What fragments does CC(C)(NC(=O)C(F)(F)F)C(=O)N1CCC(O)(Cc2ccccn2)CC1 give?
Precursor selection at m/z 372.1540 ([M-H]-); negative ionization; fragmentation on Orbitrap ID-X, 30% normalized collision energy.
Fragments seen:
mz,intensity,formula
68.9952,32,CF3-
92.0500,100,C6H6N-
127.0507,72,C5H7N2O2-
197.0536,63,
220.1084,5,
279.0956,40,
372.1538,9,C17H21F3N3O3-
